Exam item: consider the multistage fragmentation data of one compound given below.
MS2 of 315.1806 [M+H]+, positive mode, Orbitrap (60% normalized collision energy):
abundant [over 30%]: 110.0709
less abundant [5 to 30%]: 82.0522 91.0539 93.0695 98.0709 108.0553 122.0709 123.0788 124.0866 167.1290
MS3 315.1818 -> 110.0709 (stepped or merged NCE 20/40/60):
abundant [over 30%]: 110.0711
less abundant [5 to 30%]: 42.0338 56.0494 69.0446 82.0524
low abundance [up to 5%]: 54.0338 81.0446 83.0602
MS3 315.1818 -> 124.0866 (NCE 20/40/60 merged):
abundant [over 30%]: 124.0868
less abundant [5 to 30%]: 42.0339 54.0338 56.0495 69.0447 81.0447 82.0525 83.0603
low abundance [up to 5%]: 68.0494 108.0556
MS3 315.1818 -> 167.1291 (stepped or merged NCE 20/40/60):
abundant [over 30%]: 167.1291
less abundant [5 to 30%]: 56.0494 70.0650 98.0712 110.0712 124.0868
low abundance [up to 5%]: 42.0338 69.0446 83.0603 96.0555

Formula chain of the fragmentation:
C17H23N4O2+ -(C12H15NO2)-> C5H8N3+
C17H23N4O2+ -(C11H13NO2)-> C6H10N3+
C17H23N4O2+ -(C9H8O2)-> C8H15N4+
1. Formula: C17H22N4O2
2. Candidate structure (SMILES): Cc1ccc(OCC(=O)N2CCN(c3nccn3C)CC2)cc1
